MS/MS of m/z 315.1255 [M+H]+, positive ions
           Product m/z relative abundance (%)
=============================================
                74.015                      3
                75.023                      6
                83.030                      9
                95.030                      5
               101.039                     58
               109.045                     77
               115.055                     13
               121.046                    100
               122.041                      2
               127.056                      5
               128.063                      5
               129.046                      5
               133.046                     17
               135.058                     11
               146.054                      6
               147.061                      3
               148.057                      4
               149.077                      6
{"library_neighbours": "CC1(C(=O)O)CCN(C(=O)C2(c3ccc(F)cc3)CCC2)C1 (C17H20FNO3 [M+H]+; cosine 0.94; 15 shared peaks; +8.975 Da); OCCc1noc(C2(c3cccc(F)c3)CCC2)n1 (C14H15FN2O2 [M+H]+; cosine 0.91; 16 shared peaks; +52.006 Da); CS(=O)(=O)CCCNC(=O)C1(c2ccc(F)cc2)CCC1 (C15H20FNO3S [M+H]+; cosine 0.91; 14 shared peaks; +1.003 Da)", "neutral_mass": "314.1179", "formula": "C16H15FN4O2", "diagnostic_ions": "109.045 = fluorobenzyl", "smiles": "Cc1nc(Cc2noc(C3(c4ccc(F)cc4)CCC3)n2)no1", "instrument": "Bruker timsTOF Pro 2", "collision_energy": "60 eV", "ccs": "167.9"}
